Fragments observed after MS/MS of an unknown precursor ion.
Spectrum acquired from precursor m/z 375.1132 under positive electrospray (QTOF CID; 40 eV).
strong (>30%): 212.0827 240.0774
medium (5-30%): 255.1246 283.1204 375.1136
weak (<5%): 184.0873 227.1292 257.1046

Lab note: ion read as [M+H]+, so M = 375.1132 - 1.0073 = 374.1059 Da.
Formula: C17H18N4O4S, +2.8 ppm, RDBE 11 (one of 142 candidates at 10 ppm).
Formulas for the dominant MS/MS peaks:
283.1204 C15H15N4O2+, loss of C2H4O2S
257.1046 C13H13N4O2+, loss of C4H6O2S
255.1246 C14H15N4O+, loss of C3H4O3S
240.0774 C13H10N3O2+, loss of C4H9NO2S
212.0827 C12H10N3O+, loss of C5H9NO3S
184.0873 C11H10N3+, loss of C6H9NO4S
Fragment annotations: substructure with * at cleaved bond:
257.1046 *NC(=O)c1cc(-c2ccco2)nc2c1c(C)nn2C
240.0774 *C(=O)c1cc(-c2ccco2)nc2c1c(C)nn2C
212.0827 *c1cc(-c2ccco2)nc2c1c(C)nn2C
These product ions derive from Cc1nn(C)c2nc(-c3ccco3)cc(C(=O)NC3CCS(=O)(=O)C3)c12, molecular formula C17H18N4O4S.
